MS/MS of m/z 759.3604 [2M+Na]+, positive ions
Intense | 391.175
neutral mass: 368.1848
formula: C20H24N4O3
fragments: 391.175 C20H24N4NaO3+
instrument: Bruker timsTOF Pro 2
collision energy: 40 eV
ccs: 265.9
